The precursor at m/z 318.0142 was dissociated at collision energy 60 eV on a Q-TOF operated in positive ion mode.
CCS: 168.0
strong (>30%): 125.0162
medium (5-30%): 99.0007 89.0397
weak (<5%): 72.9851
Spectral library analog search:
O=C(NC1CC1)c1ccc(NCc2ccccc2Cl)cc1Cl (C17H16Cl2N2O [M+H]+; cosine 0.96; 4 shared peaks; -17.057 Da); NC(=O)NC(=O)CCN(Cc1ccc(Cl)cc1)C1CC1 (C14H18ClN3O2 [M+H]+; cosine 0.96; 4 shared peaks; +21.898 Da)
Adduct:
[M+H]+
Which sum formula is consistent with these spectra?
C11H12ClN3O2S2
Fragment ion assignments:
125.0162 C5H5N2S+; 89.0397 C7H5+
Suggested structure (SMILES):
c1ccc(Cl)c(CNc2nc(C)c(S(N)(=O)=O)s2)c1
Assigned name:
2-{[(2-chlorophenyl)methyl]amino}-4-methyl-1,3-thiazole-5-sulfonamide
